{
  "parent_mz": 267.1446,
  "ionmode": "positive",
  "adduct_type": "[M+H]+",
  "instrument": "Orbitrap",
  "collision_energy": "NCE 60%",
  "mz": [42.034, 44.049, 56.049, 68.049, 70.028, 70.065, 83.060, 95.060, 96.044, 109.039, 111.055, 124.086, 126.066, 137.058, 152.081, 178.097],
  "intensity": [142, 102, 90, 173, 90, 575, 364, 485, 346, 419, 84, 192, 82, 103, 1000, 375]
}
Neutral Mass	266.1379
Precursor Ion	C12H19N4O3+
Fragments	152.081 C7H10N3O+; 95.060 C5H7N2+; 70.065 C4H8N+
Formula	C12H18N4O3
Rdbe	6
Groups	carboxylic acid, methoxy, tertiary amine, aniline nitrogen, piperazine, pyrimidine
Smiles	COc1ccnc(N2CCN(C(C)C(=O)O)CC2)n1
